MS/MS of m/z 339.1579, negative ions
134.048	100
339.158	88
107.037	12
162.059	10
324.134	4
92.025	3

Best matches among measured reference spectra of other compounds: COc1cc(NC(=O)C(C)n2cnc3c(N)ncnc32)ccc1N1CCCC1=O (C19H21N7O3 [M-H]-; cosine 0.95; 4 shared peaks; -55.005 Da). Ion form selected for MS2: [M-H]-. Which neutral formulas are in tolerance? C17H20N6O2 (+1.2 ppm), C17H28N2OS2 (+2.6 ppm), C16H25ClN4O2 (-4.2 ppm), C13H28N2O6S (-4.8 ppm); 47 CHNOPSFCl formulas within 10 ppm. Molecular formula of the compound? C17H20N6O2. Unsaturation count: 11. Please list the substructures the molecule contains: amide; methoxy; benzene ring; imidazole; pyrimidine. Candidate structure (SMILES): COc1c(C)ccc(NC(=O)C(C)n2cnc3c(N)ncnc32)c1C. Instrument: Bruker timsTOF Pro 2. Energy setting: 20/40/60 eV combined. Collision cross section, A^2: 187.6.
